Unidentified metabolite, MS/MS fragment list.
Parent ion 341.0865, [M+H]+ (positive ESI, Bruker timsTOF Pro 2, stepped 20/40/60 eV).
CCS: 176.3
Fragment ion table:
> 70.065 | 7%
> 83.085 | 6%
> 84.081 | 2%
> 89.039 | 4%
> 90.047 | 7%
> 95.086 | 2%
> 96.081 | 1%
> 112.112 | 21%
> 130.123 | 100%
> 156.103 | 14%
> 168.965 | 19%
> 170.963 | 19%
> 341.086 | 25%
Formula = C15H21BrN2O2
Name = N-[(4-bromophenyl)methyl]-4-(hydroxymethyl)-4-methylpiperidine-1-carboxamide
Smiles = CC1(CO)CCN(C(=O)NCc2ccc(Br)cc2)CC1
